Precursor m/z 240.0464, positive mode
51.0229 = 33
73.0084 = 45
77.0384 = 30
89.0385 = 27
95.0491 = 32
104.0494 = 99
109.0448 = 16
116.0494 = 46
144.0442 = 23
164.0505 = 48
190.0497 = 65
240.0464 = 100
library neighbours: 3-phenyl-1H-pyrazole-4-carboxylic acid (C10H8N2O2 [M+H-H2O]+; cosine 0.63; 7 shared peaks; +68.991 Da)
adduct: [M+H]+
neutral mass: 239.0394
formula: C11H7F2NO3
fragments: 190.0497 C10H8NO3+, 144.0442 C9H6NO+, 116.0494 C8H6N+, 77.0384 C6H5+
smiles: n1c(-c2ccccc2)oc(C(=O)O)c1C(F)F
instrument: Orbitrap ID-X, MSn scans merged into one pseudo-MS2
collision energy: stepped or merged NCE 20/30/40/60
